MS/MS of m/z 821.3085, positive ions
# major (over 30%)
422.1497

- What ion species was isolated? [2M+Na]+
- From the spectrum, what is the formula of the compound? C21H22FN3O4
- Output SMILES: COc1cccc(C(=O)NCC(=O)N(C)C2CCN(c3ccccc3F)C2=O)c1
- Which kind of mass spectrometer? Bruker timsTOF Pro 2
- Which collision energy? 60 eV
- CCS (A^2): 266.8
